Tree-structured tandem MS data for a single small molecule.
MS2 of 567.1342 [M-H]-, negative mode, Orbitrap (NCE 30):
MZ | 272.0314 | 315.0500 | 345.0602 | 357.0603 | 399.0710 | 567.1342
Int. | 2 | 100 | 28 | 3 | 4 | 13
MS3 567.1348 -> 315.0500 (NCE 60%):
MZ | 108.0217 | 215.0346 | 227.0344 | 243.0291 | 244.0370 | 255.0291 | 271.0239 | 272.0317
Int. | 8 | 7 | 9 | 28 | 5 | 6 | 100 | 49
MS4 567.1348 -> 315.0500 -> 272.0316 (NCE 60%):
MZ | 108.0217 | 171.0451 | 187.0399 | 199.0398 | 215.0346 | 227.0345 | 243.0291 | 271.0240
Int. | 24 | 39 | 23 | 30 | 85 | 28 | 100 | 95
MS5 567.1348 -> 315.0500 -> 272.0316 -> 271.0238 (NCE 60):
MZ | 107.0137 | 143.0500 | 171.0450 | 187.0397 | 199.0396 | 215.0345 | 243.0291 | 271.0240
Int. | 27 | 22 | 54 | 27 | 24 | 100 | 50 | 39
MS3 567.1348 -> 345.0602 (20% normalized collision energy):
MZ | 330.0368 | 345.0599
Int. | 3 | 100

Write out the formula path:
C25H27O15- -(C9H16O8)-> C16H11O7- -(C2H3O)-> C14H8O6- -(H)-> C14H7O6-
C25H27O15- -(C8H14O7)-> C17H13O8-
{"formula": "C25H28O15", "class": "Benzopyrans / 1-benzopyrans", "name": "Polygalaxanthone III", "smiles": "COc1cc2c(=O)c3c(O)c(C4OC(COC5OCC(O)(CO)C5O)C(O)C(O)C4O)c(O)cc3oc2cc1O", "reported_from": "Polygala tenuifolia, Polygala sibirica"}
